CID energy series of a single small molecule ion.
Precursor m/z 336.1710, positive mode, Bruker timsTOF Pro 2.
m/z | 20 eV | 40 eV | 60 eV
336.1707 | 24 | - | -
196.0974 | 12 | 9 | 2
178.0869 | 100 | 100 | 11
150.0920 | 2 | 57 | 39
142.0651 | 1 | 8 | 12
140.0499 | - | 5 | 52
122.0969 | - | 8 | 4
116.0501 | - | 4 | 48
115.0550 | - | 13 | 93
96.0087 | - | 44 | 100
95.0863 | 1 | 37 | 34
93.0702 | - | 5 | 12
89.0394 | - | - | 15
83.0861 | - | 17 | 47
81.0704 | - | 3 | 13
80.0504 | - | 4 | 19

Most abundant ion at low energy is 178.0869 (C10H12NO2+); at high energy it is 96.0087 (C4H2NO2+).
Question: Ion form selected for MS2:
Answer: [M+H]+
Question: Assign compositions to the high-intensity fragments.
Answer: 178.0869 C10H12NO2+; 150.0920 C9H12NO+; 142.0651 C10H8N+; 140.0499 C10H6N+; 116.0501 C8H6N+; 115.0550 C9H7+; 96.0087 C4H2NO2+; 83.0861 C6H11+
Question: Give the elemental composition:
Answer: C20H21N3O2
Question: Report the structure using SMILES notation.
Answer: N#Cc1cccc(C2(NC(=O)c3coc(C4CCCCC4)n3)CC2)c1
Question: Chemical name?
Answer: N-[1-(3-cyanophenyl)cyclopropyl]-2-cyclohexyl-1,3-oxazole-4-carboxamide
